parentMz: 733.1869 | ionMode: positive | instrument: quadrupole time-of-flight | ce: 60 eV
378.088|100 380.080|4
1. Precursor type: [2M+Na]+
2. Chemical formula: C18H17N3O3S
